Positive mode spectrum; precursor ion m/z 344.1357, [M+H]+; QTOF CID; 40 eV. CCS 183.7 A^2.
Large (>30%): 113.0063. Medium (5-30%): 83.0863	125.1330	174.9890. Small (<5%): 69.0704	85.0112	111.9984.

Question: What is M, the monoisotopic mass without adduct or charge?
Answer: 343.1276
Question: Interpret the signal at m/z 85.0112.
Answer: C4H5S+
Question: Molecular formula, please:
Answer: C16H25NO3S2
Question: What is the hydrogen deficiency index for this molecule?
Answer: 5
Question: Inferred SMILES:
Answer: C1CC(C)(C(=O)NCc2ccc(S(C)(=O)=O)s2)C(C)(C)C1C
